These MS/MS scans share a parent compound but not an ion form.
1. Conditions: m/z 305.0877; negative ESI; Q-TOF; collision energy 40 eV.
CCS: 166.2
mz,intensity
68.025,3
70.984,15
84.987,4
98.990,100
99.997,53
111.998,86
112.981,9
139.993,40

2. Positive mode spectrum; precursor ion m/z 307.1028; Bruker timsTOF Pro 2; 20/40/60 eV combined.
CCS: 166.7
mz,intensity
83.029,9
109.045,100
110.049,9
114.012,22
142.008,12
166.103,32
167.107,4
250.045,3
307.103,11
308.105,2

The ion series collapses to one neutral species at 306.0950 from 305.0877 as [M-H]-; 306.0955 from 307.1028 as [M+H]+.
Formula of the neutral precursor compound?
C14H15FN4OS
Formula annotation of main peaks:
from the [M-H]- precursor, 139.993 C4H2N3OS-, 111.998 C3H2N3S-, 99.997 C2H2N3S-, 84.987 C2HN2S-
What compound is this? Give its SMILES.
O=C(CSc1nnc[nH]1)N(Cc1ccccc1F)C1CC1
